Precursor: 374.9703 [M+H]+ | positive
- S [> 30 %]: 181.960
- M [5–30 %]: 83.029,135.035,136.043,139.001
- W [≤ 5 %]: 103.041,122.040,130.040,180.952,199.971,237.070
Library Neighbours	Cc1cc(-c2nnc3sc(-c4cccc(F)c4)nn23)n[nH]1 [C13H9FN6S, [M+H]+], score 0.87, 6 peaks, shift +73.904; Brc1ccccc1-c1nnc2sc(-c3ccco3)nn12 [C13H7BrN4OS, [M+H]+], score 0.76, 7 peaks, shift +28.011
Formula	C15H8BrFN4S
Smiles	Fc1ccccc1-c1nn2c(-c3ccccc3Br)nnc2s1
Instrument	Orbitrap ID-X
Collision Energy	NCE 60%
